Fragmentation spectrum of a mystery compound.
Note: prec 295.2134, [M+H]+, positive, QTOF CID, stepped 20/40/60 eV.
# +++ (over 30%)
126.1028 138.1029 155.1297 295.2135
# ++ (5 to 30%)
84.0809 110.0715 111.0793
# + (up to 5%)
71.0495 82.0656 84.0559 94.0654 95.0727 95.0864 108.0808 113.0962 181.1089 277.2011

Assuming [M+H]+, subtracting the adduct gives 295.2134 - 1.0073 = 294.2061 Da for the neutral.
The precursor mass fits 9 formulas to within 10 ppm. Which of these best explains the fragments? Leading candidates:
C8H26N10S -0.5 ppm, 71%
C15H26N4O2 +1.9 ppm, 100%
C13H31N2O3P -3.8 ppm, 94%
Preferred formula C15H26N4O2 -- +1.9 ppm, RDBE 5, strongest fragment support.
Interpreting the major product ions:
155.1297 C7H15N4+, loss of C8H12O2
138.1029 C7H12N3+, loss of C8H15NO2
126.1028 C6H12N3+, loss of C9H15NO2
113.0962 C7H13O+, loss of C8H14N4O
111.0793 C7H11O+, loss of C8H16N4O
110.0715 C5H8N3+, loss of C10H19NO2
84.0809 C5H10N+, loss of C10H17N3O2
71.0495 C4H7O+, loss of C11H20N4O
Suggested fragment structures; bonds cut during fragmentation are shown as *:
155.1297 *NCc1nnc(C(C)C)n1C
138.1029 *Cc1nnc(C(C)C)n1C
126.1028 *c1nnc(C(C)C)n1C
113.0962 *C1CCCOC1CC
Result: 2-ethyl-N-{[4-methyl-5-(propan-2-yl)-4H-1,2,4-triazol-3-yl]methyl}oxane-3-carboxamide | C15H26N4O2 | CCC1OCCCC1C(=O)NCc1nnc(C(C)C)n1C
